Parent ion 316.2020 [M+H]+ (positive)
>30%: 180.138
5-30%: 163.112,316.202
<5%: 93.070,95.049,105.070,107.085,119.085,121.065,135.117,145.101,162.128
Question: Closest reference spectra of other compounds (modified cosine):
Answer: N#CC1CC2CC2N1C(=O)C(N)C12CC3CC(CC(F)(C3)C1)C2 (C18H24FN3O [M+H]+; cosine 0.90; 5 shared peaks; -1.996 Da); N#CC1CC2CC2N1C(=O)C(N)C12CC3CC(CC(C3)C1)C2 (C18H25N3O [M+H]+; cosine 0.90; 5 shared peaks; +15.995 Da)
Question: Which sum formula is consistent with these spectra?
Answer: C18H25N3O2
Question: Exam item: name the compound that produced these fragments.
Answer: Saxagliptin
Question: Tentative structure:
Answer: N#CC1CC2CC2N1C(=O)C(N)C12CC3CC(CC(O)(C3)C1)C2
Question: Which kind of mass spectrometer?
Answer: Orbitrap ID-X
Question: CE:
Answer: NCE 20/30/60 merged
